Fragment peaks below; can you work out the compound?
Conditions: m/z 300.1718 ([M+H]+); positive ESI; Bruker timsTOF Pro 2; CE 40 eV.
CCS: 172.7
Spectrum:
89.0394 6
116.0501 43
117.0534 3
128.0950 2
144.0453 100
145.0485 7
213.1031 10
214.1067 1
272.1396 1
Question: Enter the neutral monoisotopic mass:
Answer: 299.1634
Question: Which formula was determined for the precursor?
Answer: C17H22N3O2+
Question: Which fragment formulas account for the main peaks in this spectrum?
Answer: 213.1031 C13H13N2O+; 144.0453 C9H6NO+; 116.0501 C8H6N+; 89.0394 C7H5+
Question: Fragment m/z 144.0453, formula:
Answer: C9H6NO+
Question: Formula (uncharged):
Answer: C17H21N3O2
Question: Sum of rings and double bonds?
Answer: 9
Question: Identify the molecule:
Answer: 3-methyl-4-[3-(morpholin-4-yl)pyrrolidine-1-carbonyl]benzonitrile
Question: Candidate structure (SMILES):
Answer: Cc1cc(C#N)ccc1C(=O)N1CCC(N2CCOCC2)C1
